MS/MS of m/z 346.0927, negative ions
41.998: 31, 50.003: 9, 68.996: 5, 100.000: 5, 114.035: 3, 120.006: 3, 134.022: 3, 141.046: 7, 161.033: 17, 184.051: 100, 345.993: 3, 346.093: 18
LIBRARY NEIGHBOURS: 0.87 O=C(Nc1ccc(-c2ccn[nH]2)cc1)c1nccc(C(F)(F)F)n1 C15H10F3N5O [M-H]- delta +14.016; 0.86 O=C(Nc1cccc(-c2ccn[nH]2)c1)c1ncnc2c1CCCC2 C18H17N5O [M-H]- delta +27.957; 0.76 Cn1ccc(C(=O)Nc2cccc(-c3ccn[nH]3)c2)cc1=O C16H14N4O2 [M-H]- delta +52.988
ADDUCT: [M-H]-
CANDIDATE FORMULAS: C17H17NO7 (-1.5 ppm), C16H12F3N5O (+1.7 ppm), C18H21NO2S2 (-4.0 ppm); 45 CHNOPSFCl formulas within 5 ppm
FORMULA: C16H12F3N5O
FRAGMENTS: 184.051 C10H6N3O-; 161.033 C6H4F3N2-; 41.998 CNO-
DIAGNOSTIC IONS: 41.998 = cyanate
GROUPS: amide, benzene ring, pyrazole, pyrimidine, trifluoromethyl
SMILES: Cc1nc(C(=O)Nc2cccc(-c3ccn[nH]3)c2)cc(C(F)(F)F)n1
INSTRUMENT: Orbitrap ID-X, MSn scans merged into one pseudo-MS2
COLLISION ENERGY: stepped or merged NCE 20/40/45/60
